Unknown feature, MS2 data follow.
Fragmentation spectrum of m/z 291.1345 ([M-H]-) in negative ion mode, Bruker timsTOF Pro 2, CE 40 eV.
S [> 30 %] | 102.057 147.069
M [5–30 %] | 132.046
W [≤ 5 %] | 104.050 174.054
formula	C15H20N2O4
smiles	COC(=O)C(C)(C)NC(=O)Cc1ccc(NC(C)=O)cc1
